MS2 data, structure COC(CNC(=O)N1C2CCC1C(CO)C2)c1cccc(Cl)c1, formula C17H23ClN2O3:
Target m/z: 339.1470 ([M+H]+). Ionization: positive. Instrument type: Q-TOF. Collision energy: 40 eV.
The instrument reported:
strong (>30%): 154.0421 [C8H9ClN+] 128.1075 [C7H14NO+] 111.0809 [C7H11O+] 93.0703 [C7H9+] 91.0547 [C7H7+] 67.0548 [C5H7+]
medium (5-30%): 119.0730 [C8H9N+] 77.0391 [C6H5+]
Ion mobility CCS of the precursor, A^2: 176.5
